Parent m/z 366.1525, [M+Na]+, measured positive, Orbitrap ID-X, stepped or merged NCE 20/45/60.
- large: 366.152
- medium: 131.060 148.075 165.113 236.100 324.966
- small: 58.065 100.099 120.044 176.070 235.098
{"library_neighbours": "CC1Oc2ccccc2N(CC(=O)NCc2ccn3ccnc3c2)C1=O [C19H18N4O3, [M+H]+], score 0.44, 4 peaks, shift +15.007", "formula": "C17H21N5O3", "fragments": "148.075 C9H10NO+, 131.060 C8H7N2+, 58.065 C3H8N+", "groups": "amide; pyrimidine", "smiles": "Cc1ncn(CC(=O)NCCn2nc(C3CC3)ccc2=O)c(=O)c1C"}
